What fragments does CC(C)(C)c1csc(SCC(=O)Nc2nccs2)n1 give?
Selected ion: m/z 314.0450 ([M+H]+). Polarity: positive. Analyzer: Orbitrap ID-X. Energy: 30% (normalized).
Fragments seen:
x=214.0355; height=100; assignment=C9H12NOS2+
x=186.0405; height=35; assignment=C8H12NS2+
x=101.0167; height=35; assignment=C3H5N2S+
x=141.0116; height=4; assignment=C5H5N2OS+
